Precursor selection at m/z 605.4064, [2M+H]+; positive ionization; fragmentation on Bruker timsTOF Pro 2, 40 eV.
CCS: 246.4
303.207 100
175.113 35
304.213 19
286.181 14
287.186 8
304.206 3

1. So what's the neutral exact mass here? 302.1994
2. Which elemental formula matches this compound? C18H26N2O2
3. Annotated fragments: 303.207 C18H27N2O2+; 286.181 C18H24NO2+; 175.113 C12H15O+
4. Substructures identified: amide; primary amine; benzene ring; piperidine
5. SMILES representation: Cc1ccc(C2(C(=O)N3CCCC(N)C3)CCOCC2)cc1
